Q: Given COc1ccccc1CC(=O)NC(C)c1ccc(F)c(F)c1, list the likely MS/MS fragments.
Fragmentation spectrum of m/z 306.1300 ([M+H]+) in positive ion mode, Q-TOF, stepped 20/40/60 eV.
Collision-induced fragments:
| m/z | Relative intensity |
| ---: | ---: |
| 75.023 | 4 |
| 91.054 | 52 |
| 93.070 | 5 |
| 101.039 | 24 |
| 115.036 | 4 |
| 121.065 | 100 |
| 138.072 | 2 |
| 139.036 | 2 |
| 141.052 | 62 |
| 149.060 | 6 |
| 166.087 | 14 |
| 306.130 | 7 |
